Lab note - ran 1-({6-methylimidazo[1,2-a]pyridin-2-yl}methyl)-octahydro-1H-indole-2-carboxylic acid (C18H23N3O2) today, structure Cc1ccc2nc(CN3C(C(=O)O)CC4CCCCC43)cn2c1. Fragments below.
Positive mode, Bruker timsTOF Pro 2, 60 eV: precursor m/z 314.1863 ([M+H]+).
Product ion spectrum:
+ [up to 5%] at m/z 117.045 [C7H5N2+] 118.065 [C8H8N+] 65.038 [C5H5+].
++ [5 to 30%] at m/z 92.049 [C6H6N+].
+++ [over 30%] at m/z 119.060 [C7H7N2+] 145.076 [C9H9N2+].
CCS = 171.5
